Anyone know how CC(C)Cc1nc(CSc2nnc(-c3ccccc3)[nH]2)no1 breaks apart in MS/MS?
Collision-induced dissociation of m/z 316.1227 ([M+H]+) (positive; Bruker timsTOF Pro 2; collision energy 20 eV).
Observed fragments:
**tall** 178.044 [C8H8N3S+], 316.123 [C15H18N5OS+]
**medium** 84.081, 139.087 [C7H11N2O+], 140.094, 190.044 [C9H8N3S+], 215.039, 232.065 [C10H10N5S+]
**short** 146.072 [C8H8N3+], 180.040, 233.050
CCS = 173.2
